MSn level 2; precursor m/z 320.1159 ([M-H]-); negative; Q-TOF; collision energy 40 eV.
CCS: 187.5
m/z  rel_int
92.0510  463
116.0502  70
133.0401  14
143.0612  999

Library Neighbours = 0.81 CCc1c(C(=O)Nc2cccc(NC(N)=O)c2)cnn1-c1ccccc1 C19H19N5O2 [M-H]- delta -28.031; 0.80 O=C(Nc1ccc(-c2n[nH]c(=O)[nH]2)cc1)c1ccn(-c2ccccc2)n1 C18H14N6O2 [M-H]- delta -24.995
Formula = C17H15N5O2
Rdbe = 13
Groups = amide; urea; benzene ring; pyrazole
Smiles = NC(=O)Nc1ccc(NC(=O)c2ccn(-c3ccccc3)n2)cc1
Name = N-[4-(carbamoylamino)phenyl]-1-phenyl-1H-pyrazole-3-carboxamide
